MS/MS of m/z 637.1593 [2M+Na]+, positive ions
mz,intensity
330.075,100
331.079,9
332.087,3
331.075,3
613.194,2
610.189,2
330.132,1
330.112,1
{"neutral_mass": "307.0856", "formula": "C15H14FNO5", "instrument": "Bruker timsTOF Pro 2", "collision_energy": "20 eV", "ccs": "223.4"}
